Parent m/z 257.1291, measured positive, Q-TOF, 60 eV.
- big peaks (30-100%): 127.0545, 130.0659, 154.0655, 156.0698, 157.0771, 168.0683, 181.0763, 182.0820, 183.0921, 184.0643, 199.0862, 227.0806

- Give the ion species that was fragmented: [M+H]+
- Formula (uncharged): C15H16N2O2
- SMILES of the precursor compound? CCOc1cc(C=C(C)c2cnccn2)ccc1O
- What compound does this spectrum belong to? 2-ethoxy-4-[2-(pyrazin-2-yl)prop-1-en-1-yl]phenol
